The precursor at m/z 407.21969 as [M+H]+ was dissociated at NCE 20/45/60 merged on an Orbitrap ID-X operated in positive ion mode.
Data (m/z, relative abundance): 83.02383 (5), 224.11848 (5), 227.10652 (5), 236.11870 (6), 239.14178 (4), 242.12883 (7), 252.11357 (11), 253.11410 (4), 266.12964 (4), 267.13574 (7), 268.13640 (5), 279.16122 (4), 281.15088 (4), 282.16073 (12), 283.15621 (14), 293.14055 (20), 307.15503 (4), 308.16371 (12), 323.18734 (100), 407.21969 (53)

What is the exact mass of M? 406.2117
Give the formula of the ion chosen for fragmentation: C22H27N6O2+
Dominant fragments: 323.18734 C19H23N4O+, 293.14055 C17H17N4O+, 283.15621 C16H19N4O+, 267.13574 C14H15N6+, 252.11357 C15H14N3O+
The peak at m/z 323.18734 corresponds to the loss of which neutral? C3H4N2O
Chemical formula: C22H26N6O2
Identified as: Verucerfont
Annotation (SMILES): CCC(Nc1cc(C)nc2c(-c3ccc(OC)cc3C)c(C)nn12)c1nc(C)no1
